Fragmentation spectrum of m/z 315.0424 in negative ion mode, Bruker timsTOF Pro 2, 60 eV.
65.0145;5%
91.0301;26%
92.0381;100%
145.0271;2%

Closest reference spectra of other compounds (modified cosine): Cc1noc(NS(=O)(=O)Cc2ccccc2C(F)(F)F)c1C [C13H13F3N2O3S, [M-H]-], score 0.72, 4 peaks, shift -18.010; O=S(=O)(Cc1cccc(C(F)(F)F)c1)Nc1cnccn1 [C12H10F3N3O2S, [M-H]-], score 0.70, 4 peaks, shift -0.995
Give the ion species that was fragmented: [M-H]-
Formulas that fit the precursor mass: C13H11F3N2O2S (+1.1 ppm), C8H15ClFN4O4P (-2.1 ppm), C10H12F4N2O3S (-2.5 ppm); 84 CHNOPSFCl formulas within 10 ppm
MolecularFormula: C13H11F3N2O2S
SMILES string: O=S(=O)(Cc1ccccc1C(F)(F)F)Nc1ccncc1
